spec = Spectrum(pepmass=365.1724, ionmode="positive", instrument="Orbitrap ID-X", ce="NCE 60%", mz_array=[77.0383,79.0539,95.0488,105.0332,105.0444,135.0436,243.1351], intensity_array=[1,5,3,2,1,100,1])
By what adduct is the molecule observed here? [M+H]+. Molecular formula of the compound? C19H20N6O2. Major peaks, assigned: 135.0436 C8H7O2+, 79.0539 C6H7+. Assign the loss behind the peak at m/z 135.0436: C11H14N6. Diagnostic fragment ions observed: 135.0436 = methylenedioxybenzyl or methoxybenzoyl. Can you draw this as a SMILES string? c1cnc2c(N3CCCCC3)nc(NCc3ccc4c(c3)OCO4)nc2n1. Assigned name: N-(1,3-benzodioxol-5-ylmethyl)-4-(piperidin-1-yl)pteridin-2-amine.
